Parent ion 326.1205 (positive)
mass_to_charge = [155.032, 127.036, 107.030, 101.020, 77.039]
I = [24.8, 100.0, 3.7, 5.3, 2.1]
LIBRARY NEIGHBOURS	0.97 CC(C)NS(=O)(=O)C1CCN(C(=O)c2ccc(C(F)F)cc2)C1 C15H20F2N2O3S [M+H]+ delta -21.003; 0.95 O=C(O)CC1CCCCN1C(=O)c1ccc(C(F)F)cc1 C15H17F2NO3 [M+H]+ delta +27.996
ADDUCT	[M+H]+
FORMULA	C16H17F2NO4
GROUPS	carboxylic acid, amide, benzene ring, pyrrolidine
SMILES	c1(C(=O)N2CC3COCCC3(C(=O)O)C2)ccc(C(F)F)cc1
INSTRUMENT	Bruker timsTOF Pro 2
COLLISION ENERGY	60 eV
CCS	174.5
